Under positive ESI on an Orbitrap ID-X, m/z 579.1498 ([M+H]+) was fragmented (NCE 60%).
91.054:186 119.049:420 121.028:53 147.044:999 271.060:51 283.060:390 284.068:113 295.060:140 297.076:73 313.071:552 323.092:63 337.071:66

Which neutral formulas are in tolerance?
C30H26O12 (+0.2 ppm), C27H18F4N8O3 (-2.2 ppm), C15H25ClF6N8O7 (-2.4 ppm), C18H30Cl2F2N8O5S (+3.5 ppm), C20H25ClF2N8O8 (-4.6 ppm); 422 CHNOPSFCl formulas within 5 ppm
Based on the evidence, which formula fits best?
C30H26O12
Which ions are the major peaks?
313.071 C17H13O6+, 147.044 C9H7O2+, 119.049 C8H7O+
Any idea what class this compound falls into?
Phenylpropanoids and polyketides > Flavonoids
Detected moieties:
ester, phenol, alcohol, benzene ring
Candidate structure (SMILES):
O=C(C=Cc1ccc(O)cc1)OC1C(c2c(O)cc(O)c3c(=O)cc(-c4ccc(O)cc4)oc23)OC(CO)C(O)C1O
So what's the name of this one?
Vitexin 2''-O-p-coumarate
Occurs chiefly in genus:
Trigonella
